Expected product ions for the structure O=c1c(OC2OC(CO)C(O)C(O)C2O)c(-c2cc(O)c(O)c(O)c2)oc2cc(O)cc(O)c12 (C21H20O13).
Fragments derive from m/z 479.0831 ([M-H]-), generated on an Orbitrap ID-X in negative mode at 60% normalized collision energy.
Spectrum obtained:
intense (30-100%): 271.024, 287.018, 316.021
moderate (5-30%): 270.016, 214.026, 151.003, 259.024, 242.021
